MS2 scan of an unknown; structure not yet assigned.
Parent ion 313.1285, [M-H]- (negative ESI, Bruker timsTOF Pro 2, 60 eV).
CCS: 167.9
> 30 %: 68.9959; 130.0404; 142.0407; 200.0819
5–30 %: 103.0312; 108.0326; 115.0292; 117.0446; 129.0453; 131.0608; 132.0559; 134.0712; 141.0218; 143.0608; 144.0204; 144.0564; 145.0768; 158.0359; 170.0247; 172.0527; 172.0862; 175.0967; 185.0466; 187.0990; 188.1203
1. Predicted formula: C14H17F3N4O
2. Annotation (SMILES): CCc1nnc(N2CCC(O)(C(F)(F)F)C2)c(C#N)c1CC
